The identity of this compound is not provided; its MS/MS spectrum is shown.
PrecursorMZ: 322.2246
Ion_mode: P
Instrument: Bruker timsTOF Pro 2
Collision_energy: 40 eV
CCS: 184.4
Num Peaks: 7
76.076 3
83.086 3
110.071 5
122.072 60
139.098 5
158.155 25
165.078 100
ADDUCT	[M+H]+
NEUTRAL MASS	321.2165
PRECURSOR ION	C16H28N5O2+
FRAGMENTS	165.078 C7H9N4O+, 158.155 C9H20NO+, 139.098 C6H11N4+, 122.072 C6H8N3+, 110.071 C5H8N3+
FORMULA	C16H27N5O2
RDBE	6
SMILES	CC(O)CN(C(=O)NCc1nnc2n1CCC2)C1CCCCC1
NAME	1-cyclohexyl-1-(2-hydroxypropyl)-3-({5H,6H,7H-pyrrolo[2,1-c][1,2,4]triazol-3-yl}methyl)urea
